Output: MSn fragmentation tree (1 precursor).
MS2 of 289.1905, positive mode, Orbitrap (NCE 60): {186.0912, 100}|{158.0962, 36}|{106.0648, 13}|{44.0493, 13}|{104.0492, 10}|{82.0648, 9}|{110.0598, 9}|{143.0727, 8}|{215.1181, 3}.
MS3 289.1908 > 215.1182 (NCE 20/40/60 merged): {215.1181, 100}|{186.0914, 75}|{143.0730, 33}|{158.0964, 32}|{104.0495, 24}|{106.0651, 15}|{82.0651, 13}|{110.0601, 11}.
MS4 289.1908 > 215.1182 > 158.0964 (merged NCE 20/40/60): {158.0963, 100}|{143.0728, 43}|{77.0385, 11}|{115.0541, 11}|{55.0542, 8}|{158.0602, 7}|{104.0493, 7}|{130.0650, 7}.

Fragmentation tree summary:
C17H25N2O2+ -(C4H10O)-> C13H15N2O+ -(C2H3NO)-> C11H12N+
- Which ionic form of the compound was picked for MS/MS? [M+H]+
- Neutral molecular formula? C17H24N2O2
- Putative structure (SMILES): CC(C)(C)OC(=O)C12CNCC1CN(c1ccccc1)C2
